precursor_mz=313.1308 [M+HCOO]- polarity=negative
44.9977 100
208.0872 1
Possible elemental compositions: C7H18ClFN8 (-0.4 ppm), C15H16N4O (+0.7 ppm), C12H25FOS2 (-1.8 ppm), C12H17FN4O2 (-3.6 ppm); 7 CHNOPSFCl formulas within 5 ppm
Composition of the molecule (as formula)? C15H16N4O
Any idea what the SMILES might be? CC(=O)NC(C)c1cnn(-c2ccc(C#N)cc2)c1C
Instrument: Orbitrap ID-X
Which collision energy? 20% (normalized)
